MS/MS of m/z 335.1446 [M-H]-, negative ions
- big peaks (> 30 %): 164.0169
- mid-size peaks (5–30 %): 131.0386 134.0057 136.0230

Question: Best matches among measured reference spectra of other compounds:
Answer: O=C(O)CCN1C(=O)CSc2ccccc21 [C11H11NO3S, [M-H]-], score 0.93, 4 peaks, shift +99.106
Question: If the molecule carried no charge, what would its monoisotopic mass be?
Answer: 336.1508
Question: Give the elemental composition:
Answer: C17H24N2O3S
Question: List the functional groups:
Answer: amide; lactam; alcohol; thioether; benzene ring
Question: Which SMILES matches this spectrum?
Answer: c1ccc2c(c1)N(CCC(=O)NCC(C)(O)C(C)C)C(=O)CS2
Question: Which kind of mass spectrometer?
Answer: Bruker timsTOF Pro 2
Question: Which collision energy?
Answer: 40 eV
Question: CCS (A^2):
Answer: 180.8
